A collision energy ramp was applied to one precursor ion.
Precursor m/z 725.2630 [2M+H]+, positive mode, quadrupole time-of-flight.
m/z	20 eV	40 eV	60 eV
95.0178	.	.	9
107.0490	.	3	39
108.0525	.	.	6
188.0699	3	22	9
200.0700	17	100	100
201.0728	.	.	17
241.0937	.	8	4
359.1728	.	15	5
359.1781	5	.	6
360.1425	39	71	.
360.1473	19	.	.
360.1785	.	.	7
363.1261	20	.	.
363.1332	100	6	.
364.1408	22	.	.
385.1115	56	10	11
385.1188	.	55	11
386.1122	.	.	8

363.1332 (C21H19N2O4+) is most intense at low collision energy but is overtaken by 200.0700 (C12H10NO2+) at high collision energy.
1. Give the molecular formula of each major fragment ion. 363.1332 C21H19N2O4+; 200.0700 C12H10NO2+; 188.0699 C11H10NO2+; 107.0490 C7H7O+
2. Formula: C21H18N2O4
3. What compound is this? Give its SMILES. O=C(Nc1ccc(CNC(=O)C2Cc3ccccc3O2)cc1)c1ccco1
